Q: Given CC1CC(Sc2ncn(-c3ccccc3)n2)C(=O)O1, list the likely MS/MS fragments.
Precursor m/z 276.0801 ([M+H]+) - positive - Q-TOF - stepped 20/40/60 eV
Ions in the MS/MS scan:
77.0398: 33,
85.0117: 43,
104.0504: 31,
109.0118: 42,
119.0614: 106,
146.0722: 55,
149.0176: 71,
176.0287: 304,
178.0443: 444,
204.0602: 105,
230.0757: 37,
258.0704: 27,
276.0812: 1000
CCS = 158.8
